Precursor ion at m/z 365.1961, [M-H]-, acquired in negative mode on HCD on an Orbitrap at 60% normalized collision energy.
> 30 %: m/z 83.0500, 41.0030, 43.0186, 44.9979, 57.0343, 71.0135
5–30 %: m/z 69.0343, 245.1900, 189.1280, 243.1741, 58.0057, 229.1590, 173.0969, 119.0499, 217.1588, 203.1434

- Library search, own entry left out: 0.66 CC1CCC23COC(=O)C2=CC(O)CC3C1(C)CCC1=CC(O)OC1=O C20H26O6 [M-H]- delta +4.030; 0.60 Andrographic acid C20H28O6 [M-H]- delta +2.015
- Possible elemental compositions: C14H31N4O5P (+0.5 ppm), C20H30O6 (-2.4 ppm), C18H30ClF3N2 (-4.3 ppm); 21 CHNOPSFCl formulas within 5 ppm
- Which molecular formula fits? C20H30O6
- Annotate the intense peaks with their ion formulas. 83.0500 C5H7O-; 57.0343 C3H5O-; 44.9979 CHO2-; 43.0186 C2H3O-; 41.0030 C2HO-
- Assign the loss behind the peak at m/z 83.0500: C15H22O5
- Canonical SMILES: CC1CCC2(C)C(CC(O)C(O)C23CO3)C1(C)CCC1=CC(O)OC1=O
- Which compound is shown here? challenge-230
